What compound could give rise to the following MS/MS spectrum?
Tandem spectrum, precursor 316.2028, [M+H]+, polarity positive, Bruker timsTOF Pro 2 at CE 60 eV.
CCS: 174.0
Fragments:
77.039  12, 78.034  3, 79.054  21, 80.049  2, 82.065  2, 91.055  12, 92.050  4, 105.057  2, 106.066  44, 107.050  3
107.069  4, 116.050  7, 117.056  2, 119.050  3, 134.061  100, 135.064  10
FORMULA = C18H25N3O2
SMILES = NC(=O)c1cccc(CN2CCCC(N3CCCCC3=O)C2)c1
